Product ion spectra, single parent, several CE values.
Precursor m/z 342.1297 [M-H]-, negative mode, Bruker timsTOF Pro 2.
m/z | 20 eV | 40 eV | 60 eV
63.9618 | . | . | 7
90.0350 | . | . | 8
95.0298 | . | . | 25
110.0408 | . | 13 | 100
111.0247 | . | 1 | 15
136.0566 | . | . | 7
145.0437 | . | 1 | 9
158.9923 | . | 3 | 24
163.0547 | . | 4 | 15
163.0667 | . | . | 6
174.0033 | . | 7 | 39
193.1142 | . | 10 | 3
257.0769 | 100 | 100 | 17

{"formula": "C15H22FN3O3S", "smiles": "CC(C)NC(=O)N1CCCC(NS(=O)(=O)c2cccc(F)c2)C1"}
